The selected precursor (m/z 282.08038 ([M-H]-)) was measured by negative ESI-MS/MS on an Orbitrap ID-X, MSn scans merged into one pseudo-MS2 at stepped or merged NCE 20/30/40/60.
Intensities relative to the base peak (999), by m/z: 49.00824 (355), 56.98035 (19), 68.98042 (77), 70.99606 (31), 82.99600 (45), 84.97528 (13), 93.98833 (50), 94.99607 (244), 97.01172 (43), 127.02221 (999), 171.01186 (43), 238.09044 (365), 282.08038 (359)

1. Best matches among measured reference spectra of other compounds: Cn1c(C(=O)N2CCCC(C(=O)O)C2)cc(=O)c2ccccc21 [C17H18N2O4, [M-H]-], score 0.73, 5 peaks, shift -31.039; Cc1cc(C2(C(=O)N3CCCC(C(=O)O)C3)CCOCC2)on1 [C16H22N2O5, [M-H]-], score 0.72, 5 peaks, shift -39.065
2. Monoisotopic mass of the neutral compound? 283.0878
3. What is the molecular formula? C13H17NO4S
4. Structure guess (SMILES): COCc1ccsc1C(=O)N1CCCC(C(=O)O)C1
